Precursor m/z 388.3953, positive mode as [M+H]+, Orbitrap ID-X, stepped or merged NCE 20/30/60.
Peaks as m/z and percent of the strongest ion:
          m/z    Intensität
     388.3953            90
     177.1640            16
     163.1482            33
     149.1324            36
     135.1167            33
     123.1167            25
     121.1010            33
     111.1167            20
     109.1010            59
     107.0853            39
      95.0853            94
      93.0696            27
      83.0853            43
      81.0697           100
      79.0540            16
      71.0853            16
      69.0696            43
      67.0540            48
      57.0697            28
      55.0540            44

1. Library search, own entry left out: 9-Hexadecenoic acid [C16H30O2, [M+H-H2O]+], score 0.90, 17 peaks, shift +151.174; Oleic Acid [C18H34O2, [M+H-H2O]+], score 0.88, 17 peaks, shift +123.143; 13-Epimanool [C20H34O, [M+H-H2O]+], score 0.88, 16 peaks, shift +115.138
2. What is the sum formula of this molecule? C27H49N
3. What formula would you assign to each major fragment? 109.1010 C8H13+, 107.0853 C8H11+, 95.0853 C7H11+, 83.0853 C6H11+, 81.0697 C6H9+, 69.0696 C5H9+, 67.0540 C5H7+, 55.0540 C4H7+
4. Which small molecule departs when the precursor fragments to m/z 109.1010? C19H37N
5. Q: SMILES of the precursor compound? CC(C)CCCC(C)C1CCC2C3CCC4CC(N)CCC4(C)C3CCC12C
